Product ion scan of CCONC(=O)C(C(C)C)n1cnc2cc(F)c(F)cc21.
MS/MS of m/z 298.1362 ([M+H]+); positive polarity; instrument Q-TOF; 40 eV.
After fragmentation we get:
74.0598(8)
88.0760(2)
102.0918(5)
116.0709(3)
128.0308(3)
154.0340(3)
155.0421(100)
167.0416(2)
168.0501(2)
194.0287(4)
195.0367(2)
195.0735(36)
CCS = 165.1
